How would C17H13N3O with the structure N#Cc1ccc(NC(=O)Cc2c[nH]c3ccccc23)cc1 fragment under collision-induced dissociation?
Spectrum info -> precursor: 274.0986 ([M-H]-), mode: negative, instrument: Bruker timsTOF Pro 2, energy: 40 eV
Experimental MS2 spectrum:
117.046 100 C7H5N2-
128.050 7 C9H6N-
130.066 10 C9H8N-
CCS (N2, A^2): 165.6
